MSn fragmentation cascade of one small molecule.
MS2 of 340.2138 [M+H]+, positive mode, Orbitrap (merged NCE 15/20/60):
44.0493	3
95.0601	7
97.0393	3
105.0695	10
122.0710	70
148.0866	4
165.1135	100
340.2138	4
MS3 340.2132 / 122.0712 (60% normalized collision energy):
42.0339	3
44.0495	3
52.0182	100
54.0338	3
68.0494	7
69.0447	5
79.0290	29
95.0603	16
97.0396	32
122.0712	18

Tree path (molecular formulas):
C19H26N5O+, minus C13H18N2O gives C6H8N3+
Chemical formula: C19H25N5O. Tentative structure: C1CN(C(=O)NC(C)Cc2ccccc2C)CCN1c1cnccn1.
